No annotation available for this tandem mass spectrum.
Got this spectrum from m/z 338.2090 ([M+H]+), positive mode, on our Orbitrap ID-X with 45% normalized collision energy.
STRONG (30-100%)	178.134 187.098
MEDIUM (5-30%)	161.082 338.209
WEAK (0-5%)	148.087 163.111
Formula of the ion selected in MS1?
C18H24N7+
Suggest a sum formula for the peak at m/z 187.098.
C10H11N4+
Product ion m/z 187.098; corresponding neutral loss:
C8H13N3
Top-ranked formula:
C18H23N7
Inferred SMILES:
CCc1c(C)nc(C)nc1N1CCN(c2ccn3nccc3n2)CC1
